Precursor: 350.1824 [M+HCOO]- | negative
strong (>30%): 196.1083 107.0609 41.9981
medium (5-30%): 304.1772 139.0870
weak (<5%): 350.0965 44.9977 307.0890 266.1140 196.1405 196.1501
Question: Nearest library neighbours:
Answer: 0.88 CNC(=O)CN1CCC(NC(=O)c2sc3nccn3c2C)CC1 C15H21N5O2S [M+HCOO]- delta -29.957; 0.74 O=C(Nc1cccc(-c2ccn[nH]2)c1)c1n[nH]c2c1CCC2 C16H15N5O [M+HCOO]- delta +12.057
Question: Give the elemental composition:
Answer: C15H23N5O2
Question: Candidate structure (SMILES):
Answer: CNC(=O)CN1CCC(NC(=O)Nc2ccnc(C)c2)CC1
Question: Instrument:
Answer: Orbitrap ID-X
Question: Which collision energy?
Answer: 20% (normalized)
